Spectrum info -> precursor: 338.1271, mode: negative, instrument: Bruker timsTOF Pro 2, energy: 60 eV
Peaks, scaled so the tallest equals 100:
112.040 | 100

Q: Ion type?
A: [M+HCOO]-
Q: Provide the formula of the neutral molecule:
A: C13H16FN5O2
Q: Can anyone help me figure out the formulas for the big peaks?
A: 112.040 C5H6NO2-
Q: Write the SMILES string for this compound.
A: CNC(=O)C1CC(=O)N(C2CN(c3ncc(F)cn3)C2)C1
